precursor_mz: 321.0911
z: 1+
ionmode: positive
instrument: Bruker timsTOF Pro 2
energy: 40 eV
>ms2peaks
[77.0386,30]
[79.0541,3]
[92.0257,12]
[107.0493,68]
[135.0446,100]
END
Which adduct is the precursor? [M+H]+. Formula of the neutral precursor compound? C15H16N2O4S. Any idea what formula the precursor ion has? C15H17N2O4S+. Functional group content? ester, amide, methoxy, benzene ring, thiazole. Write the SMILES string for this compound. CCc1nc(NC(=O)c2cccc(OC)c2)sc1C(=O)OC.
